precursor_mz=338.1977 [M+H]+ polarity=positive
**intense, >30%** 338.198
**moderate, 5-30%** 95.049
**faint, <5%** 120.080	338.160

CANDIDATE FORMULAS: C19H23N5O (+0.5 ppm), C15H28FNO6 (+1.1 ppm), C17H28N3O2P (-4.4 ppm), C18H27NO5 (+4.5 ppm), C18H28ClN3O (-4.9 ppm); 12 CHNOPSFCl formulas within 5 ppm
FORMULA: C19H23N5O
PRECURSOR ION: C19H24N5O+
SMILES: CN(CC1CCCCC1O)c1ccc2nnc(-c3ccccc3)n2n1
INSTRUMENT: Orbitrap ID-X
COLLISION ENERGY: NCE 20%
